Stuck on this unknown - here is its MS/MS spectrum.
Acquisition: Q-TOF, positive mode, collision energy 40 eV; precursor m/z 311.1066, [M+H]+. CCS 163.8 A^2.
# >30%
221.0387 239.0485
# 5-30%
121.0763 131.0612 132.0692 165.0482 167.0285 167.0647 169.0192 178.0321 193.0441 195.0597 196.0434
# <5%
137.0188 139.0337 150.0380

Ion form [M+H]+; neutral M computed as 311.1066 - 1.0073 = 310.0993.
Got 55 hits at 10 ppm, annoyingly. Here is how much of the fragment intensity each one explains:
C12H12F2N6O2 +1.1 ppm, 82%
C14H18N2O4S +1.9 ppm, 99%
C8H19N6O3PS +5.2 ppm, 98%
C11H16F2N2O6 +5.4 ppm, 93%
Equal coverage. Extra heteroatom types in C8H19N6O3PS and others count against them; C14H18N2O4S stands (+1.9 ppm, RDBE 7).
Going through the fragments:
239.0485 C10H11N2O3S+, loss of C4H8O
221.0387 C10H9N2O2S+, loss of C4H10O2
196.0434 C9H10NO2S+, loss of C5H9NO2
178.0321 C9H8NOS+, loss of C5H11NO3
165.0482 C8H9N2S+, loss of C6H10O4
Cleavage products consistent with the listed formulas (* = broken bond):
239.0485 *C(=O)N1CCC(c2nc(C(=O)O)cs2)CC1
221.0387 *C(=O)c1csc(C2CCN(C(*)=O)CC2)n1
196.0434 *CCC(CC*)c1nc(C(=O)O)cs1
165.0482 *c1csc(C2CCN(*)CC2)n1
Verdict: O=C(O)c1csc(C2CCN(C(=O)OCC3CC3)CC2)n1 (formula C14H18N2O4S).
